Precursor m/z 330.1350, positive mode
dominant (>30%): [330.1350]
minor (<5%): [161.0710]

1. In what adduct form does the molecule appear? [M+H]+
2. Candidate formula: C19H15N5O
3. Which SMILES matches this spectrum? c12ccccc1nc1n2CCN1C(=O)c1cc(-n2cccc2)ccn1
4. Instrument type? Orbitrap ID-X
5. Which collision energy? NCE 20%
